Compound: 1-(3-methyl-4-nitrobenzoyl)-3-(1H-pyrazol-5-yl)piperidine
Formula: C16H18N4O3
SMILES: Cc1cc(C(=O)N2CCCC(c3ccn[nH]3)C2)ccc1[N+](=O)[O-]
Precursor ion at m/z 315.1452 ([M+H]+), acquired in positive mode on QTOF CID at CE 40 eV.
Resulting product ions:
78.047[5%]|81.045[3%] C4H5N2+|89.039[2%] C7H5+|90.047[4%] C7H6+|105.034[4%] C7H5O+|106.042[58%] C5H4N3+|118.042[29%] C6H4N3+|134.037[13%] C6H4N3O+|135.092[6%] C8H11N2+|150.103[7%] C8H12N3+|164.035[100%] C8H6NO3+|315.145[3%] C16H19N4O3+
Ion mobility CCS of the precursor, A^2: 177.5
